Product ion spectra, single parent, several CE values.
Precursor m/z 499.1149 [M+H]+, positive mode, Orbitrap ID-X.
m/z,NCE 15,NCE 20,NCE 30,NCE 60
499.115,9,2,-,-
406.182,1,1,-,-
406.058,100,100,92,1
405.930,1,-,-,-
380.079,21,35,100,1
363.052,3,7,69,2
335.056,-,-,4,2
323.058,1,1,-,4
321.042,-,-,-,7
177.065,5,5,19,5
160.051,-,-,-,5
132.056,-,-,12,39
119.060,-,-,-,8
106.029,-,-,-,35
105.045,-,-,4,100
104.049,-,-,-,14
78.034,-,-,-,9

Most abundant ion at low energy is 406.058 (C17H11F3N5O2S+); at high energy it is 105.045 (C6H5N2+).
Propose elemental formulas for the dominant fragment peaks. 406.058 C17H11F3N5O2S+; 380.079 C16H13F3N5OS+; 363.052 C16H10F3N4OS+; 177.065 C9H9N2O2+; 105.045 C6H5N2+; 104.049 C7H6N+. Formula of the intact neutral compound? C23H17F3N6O2S. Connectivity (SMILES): O=C(CSc1nnc(-c2ccncc2)n1-c1cccc(C(F)(F)F)c1)NC(=O)Nc1ccccc1.
